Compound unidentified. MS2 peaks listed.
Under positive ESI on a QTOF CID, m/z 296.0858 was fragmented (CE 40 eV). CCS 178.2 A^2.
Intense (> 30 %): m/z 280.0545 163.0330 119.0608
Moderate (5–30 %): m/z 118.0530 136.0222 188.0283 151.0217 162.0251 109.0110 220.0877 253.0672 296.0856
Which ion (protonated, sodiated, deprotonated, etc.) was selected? [M+H]+. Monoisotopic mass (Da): 295.0779. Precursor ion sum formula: C16H14N3OS+. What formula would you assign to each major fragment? 280.0545 C15H10N3OS+, 188.0283 C9H6N3S+. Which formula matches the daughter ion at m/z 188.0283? C9H6N3S+. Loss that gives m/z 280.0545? CH4. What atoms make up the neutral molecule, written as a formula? C16H13N3OS. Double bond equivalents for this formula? 12. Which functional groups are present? methoxy; benzene ring; thiazole; pyrimidine. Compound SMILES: COc1cccc(-c2nc(C=Cc3ccncn3)cs2)c1.
